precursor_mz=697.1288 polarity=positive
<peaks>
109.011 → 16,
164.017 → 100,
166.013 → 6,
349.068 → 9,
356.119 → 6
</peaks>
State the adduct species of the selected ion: [2M+H]+. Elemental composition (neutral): C16H16N2O3S2. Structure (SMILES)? Cc1cc(S(C)(=O)=O)ccc1NCc1ncc(-c2cccs2)o1. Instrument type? Bruker timsTOF Pro 2. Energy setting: stepped 20/40/60 eV. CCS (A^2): 258.2.
